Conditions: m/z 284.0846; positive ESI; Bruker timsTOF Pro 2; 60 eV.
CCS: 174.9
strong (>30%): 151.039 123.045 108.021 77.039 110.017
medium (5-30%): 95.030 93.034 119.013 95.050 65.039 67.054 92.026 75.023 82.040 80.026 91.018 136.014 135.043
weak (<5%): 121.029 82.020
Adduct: [M+H]+
Precursor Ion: C12H12F2N3O3+
Fragments: 151.039 C8H7O3+, 119.013 C7H3O2+, 93.034 C6H5O+, 77.039 C6H5+, 75.023 C6H3+
Formula: C12H11F2N3O3
Rdbe: 8
Groups: amide, methoxy, benzene ring, pyrazole
Smiles: COc1cc(C(=O)Nc2cn[nH]c2)ccc1OC(F)F
